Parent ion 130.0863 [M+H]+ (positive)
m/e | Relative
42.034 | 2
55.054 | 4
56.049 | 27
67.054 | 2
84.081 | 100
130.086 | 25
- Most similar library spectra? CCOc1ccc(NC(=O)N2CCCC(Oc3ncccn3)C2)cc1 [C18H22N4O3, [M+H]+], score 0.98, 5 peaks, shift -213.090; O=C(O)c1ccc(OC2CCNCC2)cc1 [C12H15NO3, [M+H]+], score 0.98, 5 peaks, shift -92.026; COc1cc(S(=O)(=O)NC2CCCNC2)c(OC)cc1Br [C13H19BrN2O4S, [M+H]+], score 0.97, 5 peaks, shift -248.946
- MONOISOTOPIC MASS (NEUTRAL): 129.0790
- From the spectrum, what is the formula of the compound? C6H11NO2
- Diagnostic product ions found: 84.081 = tetrahydropyridinium (piperidine type)
- Degree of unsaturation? 2
- Name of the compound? L-pipecolate
- SMILES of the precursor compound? O=C(O)C1CCCCN1
- Which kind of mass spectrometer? Orbitrap ID-X
- Energy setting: stepped or merged NCE 20/30/60
